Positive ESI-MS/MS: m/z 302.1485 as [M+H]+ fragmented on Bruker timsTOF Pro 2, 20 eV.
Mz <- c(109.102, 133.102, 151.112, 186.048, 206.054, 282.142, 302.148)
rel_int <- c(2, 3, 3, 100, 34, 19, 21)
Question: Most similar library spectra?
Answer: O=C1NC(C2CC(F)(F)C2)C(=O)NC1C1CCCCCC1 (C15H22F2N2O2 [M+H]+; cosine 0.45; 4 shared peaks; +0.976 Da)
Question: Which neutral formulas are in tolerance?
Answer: C14H18F3N3O (+3.4 ppm), C12H15N9O (+4.2 ppm), C17H17F2N3 (+7.2 ppm); 29 CHNOPSFCl formulas within 10 ppm
Question: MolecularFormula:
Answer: C14H18F3N3O
Question: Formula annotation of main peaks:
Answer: 282.142 C14H18F2N3O+, 206.054 C7H7F3N3O+, 186.048 C7H6F2N3O+
Question: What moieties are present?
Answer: amide; pyrazole; trifluoromethyl
Question: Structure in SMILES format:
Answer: O=C(Nc1c[nH]nc1C(F)(F)F)C1CC1C1CCCCC1
